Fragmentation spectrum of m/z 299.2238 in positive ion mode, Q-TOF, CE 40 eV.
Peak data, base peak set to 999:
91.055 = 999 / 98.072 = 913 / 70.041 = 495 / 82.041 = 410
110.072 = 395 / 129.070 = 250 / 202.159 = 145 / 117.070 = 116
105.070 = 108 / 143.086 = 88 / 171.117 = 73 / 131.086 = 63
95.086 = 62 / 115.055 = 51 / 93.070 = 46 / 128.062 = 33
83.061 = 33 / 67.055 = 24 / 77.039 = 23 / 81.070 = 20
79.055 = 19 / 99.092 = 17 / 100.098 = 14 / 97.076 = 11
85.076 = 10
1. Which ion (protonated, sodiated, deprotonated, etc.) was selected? [M+H]+
2. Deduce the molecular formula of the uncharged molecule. C18H26N4
3. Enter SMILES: CCn1nncc1CNCC1CCC(c2ccccc2)CC1
